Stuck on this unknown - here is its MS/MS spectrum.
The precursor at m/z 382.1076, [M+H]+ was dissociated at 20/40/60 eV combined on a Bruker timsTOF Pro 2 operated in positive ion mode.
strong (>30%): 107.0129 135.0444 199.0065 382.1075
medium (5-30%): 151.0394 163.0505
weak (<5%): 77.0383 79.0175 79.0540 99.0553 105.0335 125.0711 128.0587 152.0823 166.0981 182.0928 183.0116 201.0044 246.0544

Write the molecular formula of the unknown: C16H19N3O6S. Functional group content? sulfonamide, benzene ring, morpholine. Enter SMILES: c1cc(S(=O)(=O)N2CCOC(c3nnc(CC)o3)C2)cc2c1OCCO2.
